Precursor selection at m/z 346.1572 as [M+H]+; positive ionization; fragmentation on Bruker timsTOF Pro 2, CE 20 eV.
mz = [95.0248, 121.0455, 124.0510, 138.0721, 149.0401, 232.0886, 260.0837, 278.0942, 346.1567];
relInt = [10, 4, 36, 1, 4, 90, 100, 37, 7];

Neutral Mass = 345.1489
Candidate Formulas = C18H20FN3O3 (+3.1 ppm), C11H23N9S2 (-5.4 ppm), C11H25FN3O6P (+9.9 ppm); 58 CHNOPSFCl formulas within 10 ppm
Formula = C18H20FN3O3
Fragments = 278.0942 C13H13FN3O3+; 260.0837 C13H11FN3O2+; 232.0886 C12H11FN3O+; 149.0401 C9H6FO+; 124.0510 C5H6N3O+
Rdbe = 10
Smiles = c1(F)ccc(C(CNC(=O)c2ccnn2C2CCCC2)C(=O)O)cc1
